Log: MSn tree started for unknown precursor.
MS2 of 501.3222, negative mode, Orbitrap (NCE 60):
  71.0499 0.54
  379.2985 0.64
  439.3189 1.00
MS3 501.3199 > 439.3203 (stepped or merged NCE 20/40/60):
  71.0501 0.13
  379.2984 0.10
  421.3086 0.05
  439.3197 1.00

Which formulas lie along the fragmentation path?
C30H45O6- -(CH2O3)-> C29H43O3-
adduct	[M-H]-
formula	C30H46O6
class	Prenol lipids / Triterpenoids
np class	Terpenoids / Triterpenoids
smiles	CC1CCC2(C(=O)O)CCC3(C)C(=CCC4C5(C)CCC(O)C(C)(C(=O)O)C5CCC43C)C2C1(C)O
name	Ilexgenin A
